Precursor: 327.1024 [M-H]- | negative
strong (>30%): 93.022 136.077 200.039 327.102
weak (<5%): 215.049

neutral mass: 328.1093
candidate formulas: C14H20N2O5S (+1.2 ppm), C12H22FO7P (+2.9 ppm), C19H17FO4 (-4.3 ppm), C10H16N8O3S (+9.4 ppm); 66 CHNOPSFCl formulas within 10 ppm
formula: C14H20N2O5S
groups: carboxylic acid, sulfonamide, pyridine, pyrrolidine
smiles: CC(C)Oc1cncc(S(=O)(=O)N2CCCC2(C)C(=O)O)c1
name: 2-methyl-1-{[5-(propan-2-yloxy)pyridin-3-yl]sulfonyl}pyrrolidine-2-carboxylic acid
instrument: Bruker timsTOF Pro 2
collision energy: 20/40/60 eV combined
ccs: 170.0
